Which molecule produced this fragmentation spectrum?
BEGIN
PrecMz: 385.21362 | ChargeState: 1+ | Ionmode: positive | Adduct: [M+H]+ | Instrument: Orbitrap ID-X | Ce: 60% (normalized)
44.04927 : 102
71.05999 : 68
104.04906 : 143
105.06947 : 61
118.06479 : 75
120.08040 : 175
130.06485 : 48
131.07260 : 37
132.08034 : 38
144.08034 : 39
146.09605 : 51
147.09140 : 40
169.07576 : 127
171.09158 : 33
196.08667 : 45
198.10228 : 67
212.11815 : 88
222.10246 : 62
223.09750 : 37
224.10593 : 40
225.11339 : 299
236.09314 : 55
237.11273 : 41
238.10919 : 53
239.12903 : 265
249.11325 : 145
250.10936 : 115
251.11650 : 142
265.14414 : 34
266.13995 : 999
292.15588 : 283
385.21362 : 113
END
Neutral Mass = 384.2062
Formula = C23H24N6
Smiles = Cc1ccc(C)c(-n2ncc3c(N4CCN(c5ccccc5)CC4)ncnc32)c1
